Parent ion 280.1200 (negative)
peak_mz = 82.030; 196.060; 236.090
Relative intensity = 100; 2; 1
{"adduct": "[M-H]-", "candidate_formulas": "C15H15N5O (-1.4 ppm), C7H17ClFN9 (-2.4 ppm), C11H23NO5S (-8.6 ppm); 17 CHNOPSFCl formulas within 10 ppm", "formula": "C15H15N5O", "groups": "pyridine, pyrimidine", "smiles": "c1cc(-c2nc(C)cc(NCc3cc(C)on3)n2)ccn1", "name": "6-methyl-N-[(5-methyl-1,2-oxazol-3-yl)methyl]-2-(pyridin-4-yl)pyrimidin-4-amine", "instrument": "Bruker timsTOF Pro 2", "collision_energy": "40 eV", "ccs": "184.2"}
